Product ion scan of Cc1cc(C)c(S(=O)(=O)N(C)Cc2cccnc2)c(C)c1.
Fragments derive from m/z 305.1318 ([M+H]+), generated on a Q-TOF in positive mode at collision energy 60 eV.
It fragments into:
78.034 = 4;
79.042 = 43;
80.050 = 34;
92.050 = 8;
93.058 = 68;
104.050 = 3;
107.061 = 100;
119.061 = 3;
121.076 = 64
Ion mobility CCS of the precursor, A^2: 173.6
